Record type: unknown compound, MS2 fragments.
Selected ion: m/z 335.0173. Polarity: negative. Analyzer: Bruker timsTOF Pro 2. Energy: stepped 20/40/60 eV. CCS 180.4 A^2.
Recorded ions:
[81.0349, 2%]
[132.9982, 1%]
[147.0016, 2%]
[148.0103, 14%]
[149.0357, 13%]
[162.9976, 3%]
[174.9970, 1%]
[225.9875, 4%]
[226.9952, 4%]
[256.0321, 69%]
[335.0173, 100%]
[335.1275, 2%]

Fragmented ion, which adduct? [M-H]-
Q: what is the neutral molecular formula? C14H12N2O4S2
Structure, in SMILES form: Cc1ccc(C(=O)Nc2nc3ccc(S(C)(=O)=O)cc3s2)o1
